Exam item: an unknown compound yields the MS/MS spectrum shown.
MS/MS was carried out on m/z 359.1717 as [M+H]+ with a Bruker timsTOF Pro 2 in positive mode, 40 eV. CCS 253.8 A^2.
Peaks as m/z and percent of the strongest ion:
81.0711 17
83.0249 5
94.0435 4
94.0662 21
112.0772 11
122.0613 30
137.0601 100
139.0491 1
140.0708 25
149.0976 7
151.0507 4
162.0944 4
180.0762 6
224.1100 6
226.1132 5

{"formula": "C18H22N4O4", "name": "1-[1-(5-ethyl-3-methylfuran-2-carbonyl)azetidin-3-yl]-4-(3-methyl-1,2,4-oxadiazol-5-yl)pyrrolidin-2-one", "smiles": "CCc1cc(C)c(C(=O)N2CC(N3CC(c4nc(C)no4)CC3=O)C2)o1"}
